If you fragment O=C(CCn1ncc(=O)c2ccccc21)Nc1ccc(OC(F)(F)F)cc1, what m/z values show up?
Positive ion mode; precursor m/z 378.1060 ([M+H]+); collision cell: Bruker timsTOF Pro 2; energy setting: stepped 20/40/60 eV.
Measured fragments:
data = [(92.0507,0.07),(132.0455,0.10),(147.0563,0.58),(149.0221,0.05),(159.0564,0.15),(176.0327,0.61,"C7H5F3NO+"),(190.0489,0.02),(201.0668,0.13),(204.0276,0.20,"C8H5F3NO2+"),(204.0638,0.05,"C9H9F3NO+"),(232.0589,0.21,"C10H9F3NO2+"),(378.1071,1.00,"C18H15F3N3O3+")]
Ion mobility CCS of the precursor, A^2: 188.5
